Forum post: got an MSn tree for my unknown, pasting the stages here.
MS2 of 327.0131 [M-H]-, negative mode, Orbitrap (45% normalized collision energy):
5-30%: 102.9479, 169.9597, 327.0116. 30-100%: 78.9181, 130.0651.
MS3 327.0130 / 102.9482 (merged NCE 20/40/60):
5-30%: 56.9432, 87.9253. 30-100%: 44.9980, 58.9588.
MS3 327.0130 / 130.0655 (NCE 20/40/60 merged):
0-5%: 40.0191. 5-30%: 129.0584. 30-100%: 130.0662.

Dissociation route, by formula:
C16H12BrN2O-, minus C7H4BrNO gives C9H8N-
FORMULA	C16H13BrN2O
SMILES	Cc1ccc(C2C=NN(c3ccc(Br)cc3)C2=O)cc1
